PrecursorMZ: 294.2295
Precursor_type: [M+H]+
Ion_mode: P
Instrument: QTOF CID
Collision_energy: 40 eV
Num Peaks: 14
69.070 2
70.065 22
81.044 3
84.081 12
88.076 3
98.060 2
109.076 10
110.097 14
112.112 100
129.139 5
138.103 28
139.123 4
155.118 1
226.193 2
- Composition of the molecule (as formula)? C15H27N5O
- Can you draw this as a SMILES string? CCN1CCC(NC(=O)CNC(C)Cn2cccn2)CC1
